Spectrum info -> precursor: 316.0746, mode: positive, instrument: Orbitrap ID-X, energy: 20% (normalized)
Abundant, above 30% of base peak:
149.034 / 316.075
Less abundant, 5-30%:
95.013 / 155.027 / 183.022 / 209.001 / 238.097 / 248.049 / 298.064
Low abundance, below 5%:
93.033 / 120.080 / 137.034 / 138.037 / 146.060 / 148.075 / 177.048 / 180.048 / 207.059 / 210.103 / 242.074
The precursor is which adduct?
[M+H]+
Neutral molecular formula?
C15H13N3O3S
Q: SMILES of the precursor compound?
Cc1ccccc1NC(=O)CSc1nnc(-c2ccco2)o1
